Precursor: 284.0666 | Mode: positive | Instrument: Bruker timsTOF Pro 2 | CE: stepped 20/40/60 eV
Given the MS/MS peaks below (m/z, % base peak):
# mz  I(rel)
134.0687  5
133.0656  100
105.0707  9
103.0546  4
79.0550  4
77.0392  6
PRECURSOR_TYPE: [M+H]+
Neutral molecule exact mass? 283.0591
Deduce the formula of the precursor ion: C12H12F2N3OS+
Main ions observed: 133.0656 C9H9O+; 103.0546 C8H7+
Give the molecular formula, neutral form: C12H11F2N3OS
How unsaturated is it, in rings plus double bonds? 8
What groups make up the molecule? benzene ring
Report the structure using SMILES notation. FC(F)c1nnc(NCc2ccc3c(c2)CCO3)s1
